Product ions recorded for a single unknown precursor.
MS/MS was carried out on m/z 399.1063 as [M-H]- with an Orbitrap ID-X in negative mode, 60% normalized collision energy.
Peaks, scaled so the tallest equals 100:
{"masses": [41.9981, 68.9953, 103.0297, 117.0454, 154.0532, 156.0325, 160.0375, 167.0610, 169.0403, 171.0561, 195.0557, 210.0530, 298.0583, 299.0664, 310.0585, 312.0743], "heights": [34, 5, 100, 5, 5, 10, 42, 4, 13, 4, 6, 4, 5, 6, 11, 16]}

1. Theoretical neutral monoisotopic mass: 400.1147
2. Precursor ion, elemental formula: C20H14F3N4O2-
3. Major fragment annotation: 312.0743 C17H9F3N3-; 310.0585 C17H7F3N3-; 160.0375 C7H5F3N-; 103.0297 C6H3N2-; 41.9981 CNO-
4. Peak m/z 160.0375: C7H5F3N-
5. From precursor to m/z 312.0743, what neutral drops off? C3H5NO2
6. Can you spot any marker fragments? 41.9981 = cyanate
7. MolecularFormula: C20H15F3N4O2
8. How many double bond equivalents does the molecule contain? 14
9. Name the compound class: Benzenoids > Benzene and substituted derivatives > Trifluoromethylbenzenes
10. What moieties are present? ketone; nitrile; urea; benzene ring; pyridine; trifluoromethyl
11. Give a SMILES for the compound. CC(=O)C1=C(C)N(c2cccc(C(F)(F)F)c2)C(=O)NC1c1ccc(C#N)nc1
